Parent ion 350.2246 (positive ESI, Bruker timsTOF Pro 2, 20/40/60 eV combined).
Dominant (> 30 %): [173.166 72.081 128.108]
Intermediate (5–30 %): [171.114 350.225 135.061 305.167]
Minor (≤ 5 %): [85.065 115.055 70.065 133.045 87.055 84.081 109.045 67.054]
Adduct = [M+H]+
Formula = C19H28FN3O2
Precursor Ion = C19H29FN3O2+
Smiles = CN(C)CCN(CC1CCCO1)C(=O)NC1CCc2c(F)cccc21
